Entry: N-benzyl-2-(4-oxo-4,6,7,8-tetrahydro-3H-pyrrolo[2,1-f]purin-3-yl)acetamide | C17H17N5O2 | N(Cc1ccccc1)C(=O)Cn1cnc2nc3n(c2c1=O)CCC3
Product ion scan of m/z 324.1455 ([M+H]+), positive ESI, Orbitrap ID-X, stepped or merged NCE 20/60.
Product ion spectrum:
        Peak          m/z    abundance
           1     177.0770          999
           2     324.1454          999
           3     203.0560          167
           4      91.0539          134
           5     161.0819           98
           6     189.0770           85
           7     217.0721           63
           8     190.0849           50
           9     175.0614           31
          10     106.0647           30
          11      69.0443           25
          12     216.0766           20
